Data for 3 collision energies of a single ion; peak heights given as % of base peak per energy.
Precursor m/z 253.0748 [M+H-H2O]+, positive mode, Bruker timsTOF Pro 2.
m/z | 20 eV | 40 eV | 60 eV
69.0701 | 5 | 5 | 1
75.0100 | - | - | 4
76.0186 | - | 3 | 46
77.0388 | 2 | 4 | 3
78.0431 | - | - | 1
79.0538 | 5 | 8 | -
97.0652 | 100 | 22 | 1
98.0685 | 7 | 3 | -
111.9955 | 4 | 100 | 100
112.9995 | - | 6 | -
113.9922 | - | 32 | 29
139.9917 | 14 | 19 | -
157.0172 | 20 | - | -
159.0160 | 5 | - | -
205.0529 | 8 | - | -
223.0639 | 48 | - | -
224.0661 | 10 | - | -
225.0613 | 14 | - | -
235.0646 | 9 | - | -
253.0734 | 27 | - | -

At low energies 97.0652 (C6H9O+) dominates the spectrum; 111.9955 (C5H3ClN+) does so at high energies.
Question: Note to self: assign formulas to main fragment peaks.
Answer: 223.0639 C11H12ClN2O+; 157.0172 C6H6ClN2O+; 139.9917 C6H3ClNO+; 111.9955 C5H3ClN+; 97.0652 C6H9O+; 76.0186 C5H2N+
Question: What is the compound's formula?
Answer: C12H15ClN2O3
Question: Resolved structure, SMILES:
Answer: O=C(NCC1(O)CCOCC1)c1ccc(Cl)cn1
